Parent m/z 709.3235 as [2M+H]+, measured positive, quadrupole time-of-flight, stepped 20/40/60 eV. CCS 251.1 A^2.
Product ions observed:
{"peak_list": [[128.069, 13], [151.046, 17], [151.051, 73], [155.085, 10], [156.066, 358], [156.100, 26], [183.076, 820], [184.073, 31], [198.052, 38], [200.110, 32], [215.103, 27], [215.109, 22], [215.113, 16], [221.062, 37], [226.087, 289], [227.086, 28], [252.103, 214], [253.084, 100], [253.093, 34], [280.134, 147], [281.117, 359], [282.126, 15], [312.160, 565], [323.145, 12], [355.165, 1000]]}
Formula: C20H22N2O4
Smiles: CCOc1ccc2ccccc2c1C1NC(=O)N(C)C(C)=C1C(=O)OC
